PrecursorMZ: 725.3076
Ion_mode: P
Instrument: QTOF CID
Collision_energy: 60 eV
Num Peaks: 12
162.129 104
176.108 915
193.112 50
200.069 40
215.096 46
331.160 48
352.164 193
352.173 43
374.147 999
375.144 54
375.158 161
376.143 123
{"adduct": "[2M+Na]+", "neutral_mass": "351.1583", "precursor_ion": "C40H42N6NaO6+", "fragments": "374.147 C20H21N3NaO3+; 200.069 C10H11NNaO2+; 176.108 C11H14NO+; 162.129 C11H16N+", "formula": "C20H21N3O3", "rdbe": "12", "groups": "ester, aniline nitrogen, benzene ring", "smiles": "c1cccc(-c2nnc(COC(=O)c3ccc(N(CC)CC)cc3)o2)c1"}
